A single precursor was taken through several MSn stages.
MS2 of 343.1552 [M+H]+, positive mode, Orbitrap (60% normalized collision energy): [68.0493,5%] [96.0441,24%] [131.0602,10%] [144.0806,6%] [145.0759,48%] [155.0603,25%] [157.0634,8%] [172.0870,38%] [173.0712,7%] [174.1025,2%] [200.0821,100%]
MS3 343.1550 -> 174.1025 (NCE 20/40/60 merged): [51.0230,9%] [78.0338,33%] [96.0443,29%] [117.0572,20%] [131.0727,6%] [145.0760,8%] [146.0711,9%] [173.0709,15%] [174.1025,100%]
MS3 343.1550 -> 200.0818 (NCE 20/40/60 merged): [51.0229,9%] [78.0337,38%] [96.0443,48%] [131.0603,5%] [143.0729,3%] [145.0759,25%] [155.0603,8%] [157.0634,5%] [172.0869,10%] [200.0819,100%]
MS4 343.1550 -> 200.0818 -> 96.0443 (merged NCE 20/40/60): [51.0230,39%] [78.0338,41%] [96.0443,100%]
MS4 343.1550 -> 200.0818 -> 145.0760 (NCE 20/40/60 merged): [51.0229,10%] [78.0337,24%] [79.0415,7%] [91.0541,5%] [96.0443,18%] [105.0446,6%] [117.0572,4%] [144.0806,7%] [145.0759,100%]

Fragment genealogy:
C21H19N4O+ -(C11H7NO)-> C10H12N3+
C21H19N4O+ -(C10H9N)-> C11H10N3O+ -(C2HNO)-> C9H9N2+
Which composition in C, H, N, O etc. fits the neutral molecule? C21H18N4O. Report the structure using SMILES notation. CCc1c(C(=O)Nc2cccc3ccccc23)cnn1-c1ccccn1. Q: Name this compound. 5-ethyl-N-(1-naphthyl)-1-(2-pyridinyl)-1H-pyrazole-4-carboxamide.
